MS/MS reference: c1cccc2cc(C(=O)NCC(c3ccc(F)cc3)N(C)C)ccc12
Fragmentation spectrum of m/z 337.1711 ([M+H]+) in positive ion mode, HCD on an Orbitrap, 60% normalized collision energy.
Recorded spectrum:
- tall: 155.049 [C11H7O+]
- medium: 100.112, 145.065, 155.061
- short: 72.081 [C4H10N+]
